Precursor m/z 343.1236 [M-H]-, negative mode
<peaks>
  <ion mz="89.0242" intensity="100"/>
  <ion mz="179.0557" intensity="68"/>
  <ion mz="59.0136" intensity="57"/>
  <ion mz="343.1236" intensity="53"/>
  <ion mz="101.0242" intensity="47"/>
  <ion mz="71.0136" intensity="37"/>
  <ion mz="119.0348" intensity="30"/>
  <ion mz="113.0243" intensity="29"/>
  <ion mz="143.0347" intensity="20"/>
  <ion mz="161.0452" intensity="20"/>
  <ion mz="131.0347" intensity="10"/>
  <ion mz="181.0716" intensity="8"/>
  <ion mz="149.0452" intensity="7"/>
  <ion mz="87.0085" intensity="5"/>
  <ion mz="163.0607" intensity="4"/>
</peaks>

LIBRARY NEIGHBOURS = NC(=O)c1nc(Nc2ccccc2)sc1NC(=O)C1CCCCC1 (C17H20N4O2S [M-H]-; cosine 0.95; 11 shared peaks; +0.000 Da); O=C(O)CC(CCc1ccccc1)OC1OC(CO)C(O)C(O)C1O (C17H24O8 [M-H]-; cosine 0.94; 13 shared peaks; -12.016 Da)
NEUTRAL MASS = 344.1319
FORMULA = C12H24O11
CLASS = Lipids and lipid-like molecules > Fatty Acyls > Fatty acyl glycosides
SMILES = OCC(O)C(O)C(OC1OC(CO)C(O)C(O)C1O)C(O)CO
REPORTED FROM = Helianthus annuus
INSTRUMENT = Orbitrap ID-X
COLLISION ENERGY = 20% (normalized)
